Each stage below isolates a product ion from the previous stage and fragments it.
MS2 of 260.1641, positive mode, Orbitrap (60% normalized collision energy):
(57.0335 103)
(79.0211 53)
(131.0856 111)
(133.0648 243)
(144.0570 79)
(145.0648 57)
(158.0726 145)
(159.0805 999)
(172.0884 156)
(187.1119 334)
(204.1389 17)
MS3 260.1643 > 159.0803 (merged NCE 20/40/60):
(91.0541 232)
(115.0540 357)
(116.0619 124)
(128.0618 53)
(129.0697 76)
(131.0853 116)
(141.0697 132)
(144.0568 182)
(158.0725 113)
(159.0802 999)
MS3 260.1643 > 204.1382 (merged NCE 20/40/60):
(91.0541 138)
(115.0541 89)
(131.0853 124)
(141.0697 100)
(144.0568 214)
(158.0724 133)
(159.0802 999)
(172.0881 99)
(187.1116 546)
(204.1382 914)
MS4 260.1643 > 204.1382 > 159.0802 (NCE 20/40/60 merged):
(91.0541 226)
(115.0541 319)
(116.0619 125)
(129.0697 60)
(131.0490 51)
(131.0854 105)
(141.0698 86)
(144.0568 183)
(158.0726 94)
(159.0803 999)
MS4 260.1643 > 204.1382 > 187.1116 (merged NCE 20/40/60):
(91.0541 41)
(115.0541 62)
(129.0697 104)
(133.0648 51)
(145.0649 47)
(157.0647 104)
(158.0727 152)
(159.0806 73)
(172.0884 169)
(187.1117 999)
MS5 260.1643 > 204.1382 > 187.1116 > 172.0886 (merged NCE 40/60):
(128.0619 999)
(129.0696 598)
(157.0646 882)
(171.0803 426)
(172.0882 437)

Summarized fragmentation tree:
C16H22NO2+ -(C5H11NO)-> C11H11O+
C16H22NO2+ -(C3H4O)-> C13H18NO+ -(C2H7N)-> C11H11O+
C16H22NO2+ -(C3H4O)-> C13H18NO+ -(H3N)-> C13H15O+ -(CH3)-> C12H12O+
Q: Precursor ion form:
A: [M+H]+
Q: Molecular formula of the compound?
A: C16H21NO2
Q: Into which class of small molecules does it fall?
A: Indanes
Q: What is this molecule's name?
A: Ramelteon
Q: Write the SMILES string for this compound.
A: O1CCc2c1ccc1c2C(CCNC(=O)CC)CC1
